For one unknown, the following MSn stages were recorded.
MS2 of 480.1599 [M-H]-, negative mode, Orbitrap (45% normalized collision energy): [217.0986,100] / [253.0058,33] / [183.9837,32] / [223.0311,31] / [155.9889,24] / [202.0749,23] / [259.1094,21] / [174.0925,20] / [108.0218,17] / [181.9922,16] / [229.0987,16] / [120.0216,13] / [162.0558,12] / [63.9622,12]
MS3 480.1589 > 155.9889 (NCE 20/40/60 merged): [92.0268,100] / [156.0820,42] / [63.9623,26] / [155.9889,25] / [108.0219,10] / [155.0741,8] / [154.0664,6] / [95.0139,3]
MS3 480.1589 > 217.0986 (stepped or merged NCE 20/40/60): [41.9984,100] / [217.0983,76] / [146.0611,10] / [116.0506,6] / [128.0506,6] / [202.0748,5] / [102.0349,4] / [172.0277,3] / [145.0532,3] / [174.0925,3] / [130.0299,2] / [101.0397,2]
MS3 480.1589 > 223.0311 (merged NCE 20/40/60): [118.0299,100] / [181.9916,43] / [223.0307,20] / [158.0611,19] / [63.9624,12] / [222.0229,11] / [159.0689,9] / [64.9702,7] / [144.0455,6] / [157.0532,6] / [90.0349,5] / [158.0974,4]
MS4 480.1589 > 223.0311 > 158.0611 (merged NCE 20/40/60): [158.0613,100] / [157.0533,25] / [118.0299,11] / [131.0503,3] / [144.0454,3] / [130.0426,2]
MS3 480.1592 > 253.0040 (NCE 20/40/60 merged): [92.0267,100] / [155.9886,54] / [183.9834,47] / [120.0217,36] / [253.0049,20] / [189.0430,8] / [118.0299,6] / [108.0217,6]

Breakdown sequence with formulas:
C25H26N3O5S- -(C13H13NO3S)-> C12H13N2O2-
Assigned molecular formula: C25H27N3O5S
Propose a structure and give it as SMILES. CCc1noc(NC(C)=O)c1-c1ccc(OC)c(S(=O)(=O)N2CC=C(c3ccccc3)CC2)c1
Common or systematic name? N-(3-ETHYL-4-{4-METHOXY-3-[(4-PHENYL-1,2,3,6-TETRAHYDROPYRIDIN-1-YL)SULFONYL]PHENYL}-1,2-OXAZOL-5-YL)ACETAMIDE
